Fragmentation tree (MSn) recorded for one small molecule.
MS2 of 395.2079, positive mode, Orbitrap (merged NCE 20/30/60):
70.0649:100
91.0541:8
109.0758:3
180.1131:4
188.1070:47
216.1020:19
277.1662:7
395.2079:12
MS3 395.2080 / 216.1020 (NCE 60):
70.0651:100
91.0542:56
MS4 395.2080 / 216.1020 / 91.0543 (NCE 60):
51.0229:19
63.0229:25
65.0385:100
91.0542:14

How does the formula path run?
C22H27N4O3+, minus C9H13N3O gives C13H14NO2+, minus C6H7NO2 gives C7H7+
{"adduct": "[M+H]+", "formula": "C22H26N4O3", "smiles": "O=C(CCNC(=O)C1CCCN1C(=O)Cc1ccccc1)NCc1cccnc1"}
